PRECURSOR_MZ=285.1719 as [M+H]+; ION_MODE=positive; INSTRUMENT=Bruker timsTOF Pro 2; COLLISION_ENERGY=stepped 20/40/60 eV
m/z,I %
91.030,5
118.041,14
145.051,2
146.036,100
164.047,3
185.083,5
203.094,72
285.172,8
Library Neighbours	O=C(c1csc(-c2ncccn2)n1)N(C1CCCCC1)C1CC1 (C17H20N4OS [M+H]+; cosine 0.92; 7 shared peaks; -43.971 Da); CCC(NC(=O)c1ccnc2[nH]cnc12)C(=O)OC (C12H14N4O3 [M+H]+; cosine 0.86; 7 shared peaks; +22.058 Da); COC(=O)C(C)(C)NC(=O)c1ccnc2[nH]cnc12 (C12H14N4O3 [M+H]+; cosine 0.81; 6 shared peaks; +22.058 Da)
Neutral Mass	284.1637
Candidate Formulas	C13H21FN4O2 (-0.8 ppm), C16H20N4O (+3.2 ppm), C12H25FO6 (+3.9 ppm), C13H24N4OS (-8.7 ppm), C13H26F2O2S (+8.7 ppm); 16 CHNOPSFCl formulas within 10 ppm
Formula	C16H20N4O
Fragments	203.094 C10H11N4O+, 185.083 C10H9N4+, 146.036 C7H4N3O+, 118.041 C6H4N3+
Smiles	O=C(c1cn2cccnc2n1)N(C1CCCCC1)C1CC1
